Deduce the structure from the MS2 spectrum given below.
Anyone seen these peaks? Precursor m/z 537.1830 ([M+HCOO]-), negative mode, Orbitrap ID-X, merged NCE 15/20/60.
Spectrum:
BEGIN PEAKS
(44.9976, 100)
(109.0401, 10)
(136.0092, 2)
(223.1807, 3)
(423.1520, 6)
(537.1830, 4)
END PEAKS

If [M+HCOO]- is correct, the neutral compound is 537.1830 - 44.9982 = 492.1848 Da.
At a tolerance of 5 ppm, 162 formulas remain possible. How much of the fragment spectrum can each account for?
C29H27F3N2S +0.2 ppm, 100%
C20H31Cl2F5N4 +0.4 ppm, 100%
C27H24N8S +0.7 ppm, 100%
C23H32N4O4S2 -3.5 ppm, 100%
Equal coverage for C23H32N4O4S2 and C27H24N8S in the MS/MS; the formula we report is C23H32N4O4S2 (-3.5 ppm, RDBE 10).
MS2 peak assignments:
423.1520 C19H27N4O3S2-, loss of C5H6O3
109.0401 C5H5N2O-, loss of C19H28N2O5S2
Candidate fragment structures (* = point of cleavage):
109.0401 *c1noc(C2CC2)n1
Confirmed: C1CC(C(=O)NC2CCC(C)CC2)CCN1S(=O)(=O)c1cc(-c2noc(C3CC3)n2)sc1C (C23H32N4O4S2).
